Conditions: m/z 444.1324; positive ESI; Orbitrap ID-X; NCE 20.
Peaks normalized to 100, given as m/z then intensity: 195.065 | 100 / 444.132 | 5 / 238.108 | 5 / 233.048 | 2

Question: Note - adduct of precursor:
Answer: [M+H]+
Question: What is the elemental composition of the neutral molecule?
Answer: C22H22ClN3O5
Question: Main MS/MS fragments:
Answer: 238.108 C12H16NO4+, 195.065 C10H11O4+
Question: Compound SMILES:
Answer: COc1cc(C(=O)NCCn2nc(-c3ccc(Cl)cc3)ccc2=O)cc(OC)c1OC
